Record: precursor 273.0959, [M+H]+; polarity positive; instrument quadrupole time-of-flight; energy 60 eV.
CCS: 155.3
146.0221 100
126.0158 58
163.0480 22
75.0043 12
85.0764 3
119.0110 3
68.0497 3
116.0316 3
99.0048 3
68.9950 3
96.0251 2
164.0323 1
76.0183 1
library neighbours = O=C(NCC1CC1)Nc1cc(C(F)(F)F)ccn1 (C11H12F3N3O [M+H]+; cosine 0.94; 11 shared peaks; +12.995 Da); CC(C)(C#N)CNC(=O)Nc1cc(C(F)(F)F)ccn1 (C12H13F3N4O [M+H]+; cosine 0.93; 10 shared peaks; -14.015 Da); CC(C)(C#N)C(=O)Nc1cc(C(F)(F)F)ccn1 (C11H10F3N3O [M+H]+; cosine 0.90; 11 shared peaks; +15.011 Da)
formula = C11H11F3N4O
precursor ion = C11H12F3N4O+
fragments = 163.0480 C6H6F3N2+; 146.0221 C6H3F3N+; 85.0764 C4H9N2+
rdbe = 7
smiles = N#CCCCNC(=O)Nc1cc(C(F)(F)F)ccn1
name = 3-(3-cyanopropyl)-1-[4-(trifluoromethyl)pyridin-2-yl]urea
